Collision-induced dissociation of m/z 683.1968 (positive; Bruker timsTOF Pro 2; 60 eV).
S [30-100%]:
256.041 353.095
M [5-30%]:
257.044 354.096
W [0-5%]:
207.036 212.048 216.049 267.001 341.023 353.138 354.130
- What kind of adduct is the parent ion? [2M+Na]+
- Monoisotopic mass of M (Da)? 330.1038
- Elemental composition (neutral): C17H18N2O3S
- What's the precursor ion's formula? C34H36N4NaO6S2+
- What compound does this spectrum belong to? (2R)-1-{2-[2-(4-methylphenyl)-1,3-thiazol-4-yl]acetyl}pyrrolidine-2-carboxylic acid
- Canonical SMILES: Cc1ccc(-c2nc(CC(=O)N3CCCC3C(=O)O)cs2)cc1
